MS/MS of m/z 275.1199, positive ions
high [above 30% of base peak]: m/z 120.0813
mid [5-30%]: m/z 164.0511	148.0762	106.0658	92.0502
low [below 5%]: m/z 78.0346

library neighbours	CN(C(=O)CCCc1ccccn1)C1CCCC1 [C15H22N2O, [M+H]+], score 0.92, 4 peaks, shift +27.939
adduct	[M+H]+
formula	C15H15FN2O2
fragments	164.0511 C9H7FNO+; 148.0762 C9H10NO+; 120.0813 C8H10N+
groups	amide, phenol, benzene ring, pyridine, aryl fluoride
name	N-(5-fluoro-2-hydroxyphenyl)-4-(pyridin-2-yl)butanamide
smiles	O=C(CCCc1ccccn1)Nc1cc(F)ccc1O
instrument	Bruker timsTOF Pro 2
collision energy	40 eV
ccs	164.8
